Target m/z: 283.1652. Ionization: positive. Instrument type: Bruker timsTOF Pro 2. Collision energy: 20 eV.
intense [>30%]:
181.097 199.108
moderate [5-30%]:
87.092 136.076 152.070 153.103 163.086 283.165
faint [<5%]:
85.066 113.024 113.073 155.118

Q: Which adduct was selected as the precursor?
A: [M+H]+
Q: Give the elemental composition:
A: C14H22N2O4
Q: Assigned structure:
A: CC(C)(C)C(=O)N1CCN(C(=O)C2(C(=O)O)CC2)CC1
Q: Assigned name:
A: 1-[4-(2,2-dimethylpropanoyl)piperazine-1-carbonyl]cyclopropane-1-carboxylic acid
